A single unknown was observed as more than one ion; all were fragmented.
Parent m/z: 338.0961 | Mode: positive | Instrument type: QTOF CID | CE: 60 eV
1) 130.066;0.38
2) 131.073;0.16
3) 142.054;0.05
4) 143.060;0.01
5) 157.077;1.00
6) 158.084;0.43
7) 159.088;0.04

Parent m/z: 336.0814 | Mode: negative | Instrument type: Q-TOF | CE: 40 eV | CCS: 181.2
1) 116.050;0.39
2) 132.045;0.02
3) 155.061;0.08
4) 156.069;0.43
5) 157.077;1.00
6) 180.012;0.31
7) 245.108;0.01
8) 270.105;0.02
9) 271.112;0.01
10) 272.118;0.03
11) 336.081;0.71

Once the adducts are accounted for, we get 337.0888 from 338.0961 as [M+H]+, 337.0887 from 336.0814 as [M-H]-.
Candidate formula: C18H15N3O2S
Assign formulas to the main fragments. from the [M+H]+ precursor, 158.084 C10H10N2+, 157.077 C10H9N2+, 142.054 C9H6N2+, 130.066 C9H8N+
Proper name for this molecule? 4-(cyanomethyl)-N-(8-methylquinolin-5-yl)benzene-1-sulfonamide
Output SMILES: Cc1ccc(NS(=O)(=O)c2ccc(CC#N)cc2)c2cccnc12
